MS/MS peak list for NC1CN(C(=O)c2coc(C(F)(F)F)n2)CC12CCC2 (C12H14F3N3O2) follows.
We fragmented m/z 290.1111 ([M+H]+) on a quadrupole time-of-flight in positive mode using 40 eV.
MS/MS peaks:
INTENSE, 30-100%: 163.9959
MODERATE, 5-30%: 77.0394 / 91.0546 / 93.0702 / 108.0059 / 110.0968 / 136.0009
FAINT, 0-5%: 80.0502 / 81.0706 / 182.0067
